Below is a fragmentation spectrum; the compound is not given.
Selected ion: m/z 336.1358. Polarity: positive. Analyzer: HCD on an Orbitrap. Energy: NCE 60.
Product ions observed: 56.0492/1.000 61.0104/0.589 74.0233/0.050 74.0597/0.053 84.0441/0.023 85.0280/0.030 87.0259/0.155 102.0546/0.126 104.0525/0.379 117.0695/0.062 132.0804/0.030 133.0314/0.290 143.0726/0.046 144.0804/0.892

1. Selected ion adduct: [M+H]+
2. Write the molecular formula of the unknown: C16H21N3O3S
3. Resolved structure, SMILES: CSCCC(NC(=O)NCCc1c[nH]c2ccccc12)C(=O)O
